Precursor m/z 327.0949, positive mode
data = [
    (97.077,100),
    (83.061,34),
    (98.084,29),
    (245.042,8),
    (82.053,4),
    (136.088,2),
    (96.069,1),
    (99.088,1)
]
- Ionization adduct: [M+H]+
- What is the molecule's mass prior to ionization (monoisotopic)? 326.0871
- Which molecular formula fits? C13H18N4O2S2
- Identify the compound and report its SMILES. CN1CCN(S(=O)(=O)c2cccs2)CC1c1nccn1C
- Can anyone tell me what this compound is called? 1-methyl-2-(1-methyl-1H-imidazol-2-yl)-4-(thiophene-2-sulfonyl)piperazine
- Instrument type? Bruker timsTOF Pro 2
- CE: 40 eV
- CCS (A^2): 166.8
